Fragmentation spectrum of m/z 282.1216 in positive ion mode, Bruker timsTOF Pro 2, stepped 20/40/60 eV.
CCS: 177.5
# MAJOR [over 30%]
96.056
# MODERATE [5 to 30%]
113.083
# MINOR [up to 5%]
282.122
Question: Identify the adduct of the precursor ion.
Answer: [M+Na]+
Question: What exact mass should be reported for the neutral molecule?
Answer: 259.1321
Question: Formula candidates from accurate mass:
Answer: C14H17N3O2 (+1.2 ppm), C12H22NO3P (-5.2 ppm), C8H19F2N3O4 (-7.7 ppm); 12 CHNOPSFCl formulas within 10 ppm
Question: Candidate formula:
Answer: C14H17N3O2
Question: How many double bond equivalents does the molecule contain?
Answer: 8
Question: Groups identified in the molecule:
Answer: amide; benzene ring; pyrazole
Question: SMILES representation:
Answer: Cc1ccc(OCC(=O)Nc2c[nH]nc2C)cc1C
